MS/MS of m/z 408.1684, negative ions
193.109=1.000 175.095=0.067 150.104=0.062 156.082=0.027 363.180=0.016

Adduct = [M-H]-
Formula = C21H23N5O4
Fragments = 193.109 C9H13N4O-, 150.104 C8H12N3-
Groups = amide, imide, benzene ring, piperidine, pyrazole
Smiles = NC(=O)c1cc(C2CCCN(C(=O)CCCN3C(=O)c4ccccc4C3=O)C2)n[nH]1
Instrument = Bruker timsTOF Pro 2
Collision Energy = 40 eV
Ccs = 213.8
